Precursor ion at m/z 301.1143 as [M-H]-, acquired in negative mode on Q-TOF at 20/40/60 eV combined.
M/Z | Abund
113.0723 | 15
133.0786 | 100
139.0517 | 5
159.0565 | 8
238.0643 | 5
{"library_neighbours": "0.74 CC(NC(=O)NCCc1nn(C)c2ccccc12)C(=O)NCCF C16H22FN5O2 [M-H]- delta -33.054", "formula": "C12H19FN4O2S", "fragments": "238.0643 C10H12N3O2S-; 139.0517 C6H7N2O2-; 133.0786 C5H10FN2O-; 113.0723 C5H9N2O-", "rdbe": "5", "smiles": "CCC(NC(=O)NC(C)C(=O)NCCF)c1nccs1", "name": "N-(2-fluoroethyl)-2-({[1-(1,3-thiazol-2-yl)propyl]carbamoyl}amino)propanamide"}
